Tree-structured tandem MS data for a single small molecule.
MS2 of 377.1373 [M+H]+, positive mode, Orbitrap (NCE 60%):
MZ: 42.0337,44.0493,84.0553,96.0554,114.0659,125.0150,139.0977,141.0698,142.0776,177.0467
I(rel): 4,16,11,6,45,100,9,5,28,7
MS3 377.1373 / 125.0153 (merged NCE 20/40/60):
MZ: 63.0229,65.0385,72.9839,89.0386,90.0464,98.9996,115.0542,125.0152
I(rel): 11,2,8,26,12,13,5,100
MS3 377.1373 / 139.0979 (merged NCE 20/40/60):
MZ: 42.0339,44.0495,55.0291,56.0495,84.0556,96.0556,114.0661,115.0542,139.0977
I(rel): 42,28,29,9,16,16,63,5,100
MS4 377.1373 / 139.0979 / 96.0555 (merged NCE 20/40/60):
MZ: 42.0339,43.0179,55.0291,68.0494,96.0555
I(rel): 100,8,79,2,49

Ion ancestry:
C18H22ClN4O3+, minus C11H16N4O3 gives C7H6Cl+
C18H22ClN4O3+, minus C12H11ClO3 gives C6H11N4+, minus C2H5N gives C4H6N3+
State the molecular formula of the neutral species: C18H21ClN4O3. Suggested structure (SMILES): Cc1nnc2n1CC(C(=O)O)N(C(=O)CC(C)Cc1ccc(Cl)cc1)C2.
